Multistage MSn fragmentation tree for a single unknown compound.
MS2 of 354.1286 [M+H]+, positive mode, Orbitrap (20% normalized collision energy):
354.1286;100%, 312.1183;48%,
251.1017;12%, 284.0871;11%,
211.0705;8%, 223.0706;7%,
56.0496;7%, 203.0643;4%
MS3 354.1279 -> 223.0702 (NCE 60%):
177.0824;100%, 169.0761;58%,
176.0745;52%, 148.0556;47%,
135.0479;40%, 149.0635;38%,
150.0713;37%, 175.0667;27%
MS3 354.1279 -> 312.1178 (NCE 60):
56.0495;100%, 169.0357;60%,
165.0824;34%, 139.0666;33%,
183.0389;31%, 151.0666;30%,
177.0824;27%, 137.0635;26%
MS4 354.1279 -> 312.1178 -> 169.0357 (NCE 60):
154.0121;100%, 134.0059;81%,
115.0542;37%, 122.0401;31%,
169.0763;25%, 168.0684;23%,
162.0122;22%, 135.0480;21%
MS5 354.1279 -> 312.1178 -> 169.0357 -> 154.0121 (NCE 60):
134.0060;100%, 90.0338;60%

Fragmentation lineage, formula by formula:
C16H21FN3O3S+ -(C5H9NO3)-> C11H12FN2S+
C16H21FN3O3S+ -(C2H2O)-> C14H19FN3O2S+ -(C6H11N2O2)-> C8H8FNS+ -(CH3)-> C7H5FNS+
Give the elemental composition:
C16H20FN3O3S
State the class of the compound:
Thiomorpholines
Name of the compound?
Sutezolid
Please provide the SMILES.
CC(=O)NCC1CN(c2ccc(N3CCSCC3)c(F)c2)C(=O)O1
